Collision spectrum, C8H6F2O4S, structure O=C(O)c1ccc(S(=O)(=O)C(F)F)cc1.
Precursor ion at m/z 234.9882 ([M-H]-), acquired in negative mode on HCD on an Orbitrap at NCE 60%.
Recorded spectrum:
63.9619: 89 <O2S->
91.0185: 3 <C6H3O->
114.9666: 100 <CHF2O2S->
139.9931: 30
